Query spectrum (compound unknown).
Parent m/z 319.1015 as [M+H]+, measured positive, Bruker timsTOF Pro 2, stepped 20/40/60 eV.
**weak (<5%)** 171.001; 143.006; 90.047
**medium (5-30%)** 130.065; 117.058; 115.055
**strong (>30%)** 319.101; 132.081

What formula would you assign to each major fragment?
132.081 C9H10N+; 130.065 C9H8N+; 117.058 C8H7N+
What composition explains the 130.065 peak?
C9H8N+
Anyone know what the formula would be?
C17H16ClFN2O
Unsaturation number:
10
Structure, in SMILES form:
Cc1c(F)ccc(Cl)c1C(=O)NC1CCc2ncccc2C1
Assigned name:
6-chloro-3-fluoro-2-methyl-N-(5,6,7,8-tetrahydroquinolin-6-yl)benzamide
